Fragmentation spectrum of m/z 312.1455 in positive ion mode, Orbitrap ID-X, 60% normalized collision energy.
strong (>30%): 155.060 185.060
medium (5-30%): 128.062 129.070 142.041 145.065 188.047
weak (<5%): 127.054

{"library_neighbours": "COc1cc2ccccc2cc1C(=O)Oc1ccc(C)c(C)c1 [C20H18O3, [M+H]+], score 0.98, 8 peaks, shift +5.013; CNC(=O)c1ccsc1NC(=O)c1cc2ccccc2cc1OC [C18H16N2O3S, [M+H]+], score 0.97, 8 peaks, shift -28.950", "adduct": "[M+H]+", "neutral_mass": "311.1382", "formula": "C16H17N5O2", "fragments": "185.060 C12H9O2+, 145.065 C10H9O+, 129.070 C10H9+", "rdbe": "11", "smiles": "CCCn1nnc(NC(=O)c2cc3ccccc3cc2OC)n1"}
